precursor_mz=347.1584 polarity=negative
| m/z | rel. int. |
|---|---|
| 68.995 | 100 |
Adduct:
[M-H]-
Determine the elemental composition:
C16H23F3N2O3
Main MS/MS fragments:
68.995 CF3-
functional_groups:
amide, piperidine, trifluoromethyl
SMILES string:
C1(C2CCN(C(=O)C3(C)CC3)CC2)OCCC1NC(=O)C(F)(F)F
Best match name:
rac-2,2,2-trifluoro-N-[(2R,3S)-2-[1-(1-methylcyclopropanecarbonyl)piperidin-4-yl]oxolan-3-yl]acetamide
Instrument:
Bruker timsTOF Pro 2
Collision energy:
60 eV
CCS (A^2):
182.9
